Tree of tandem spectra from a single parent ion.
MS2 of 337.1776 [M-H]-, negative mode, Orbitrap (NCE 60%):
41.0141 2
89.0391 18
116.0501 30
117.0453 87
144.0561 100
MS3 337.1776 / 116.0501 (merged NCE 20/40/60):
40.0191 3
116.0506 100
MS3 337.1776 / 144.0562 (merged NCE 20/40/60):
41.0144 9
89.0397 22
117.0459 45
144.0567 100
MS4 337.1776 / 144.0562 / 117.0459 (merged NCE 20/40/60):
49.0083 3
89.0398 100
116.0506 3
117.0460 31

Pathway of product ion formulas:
C18H21N6O-, minus C10H15N3O gives C8H6N3-, minus CHN gives C7H5N2-
- Which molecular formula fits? C18H22N6O
- Please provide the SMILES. CC(C)c1cc(C(=O)NCCn2cc(-c3ccccc3)nn2)n(C)n1
